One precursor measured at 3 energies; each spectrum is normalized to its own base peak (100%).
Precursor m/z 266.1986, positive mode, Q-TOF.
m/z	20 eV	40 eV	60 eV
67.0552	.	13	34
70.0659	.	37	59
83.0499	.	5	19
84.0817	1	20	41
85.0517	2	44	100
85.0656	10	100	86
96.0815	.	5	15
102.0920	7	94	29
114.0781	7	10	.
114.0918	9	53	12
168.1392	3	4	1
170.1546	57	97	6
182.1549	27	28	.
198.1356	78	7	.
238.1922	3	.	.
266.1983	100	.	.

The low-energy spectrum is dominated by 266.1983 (C13H24N5O+), the high-energy spectrum by 85.0517 (C2H5N4+).
adduct: [M+H]+
fragments: 198.1356 C8H16N5O+; 182.1549 C11H20NO+; 170.1546 C10H20NO+; 114.0918 C6H12NO+; 102.0920 C5H12NO+; 96.0815 C6H10N+; 85.0656 C5H9O+; 85.0517 C2H5N4+
formula: C13H23N5O
smiles: Cn1nnc(CN(CC2CCCO2)C2CCCC2)n1
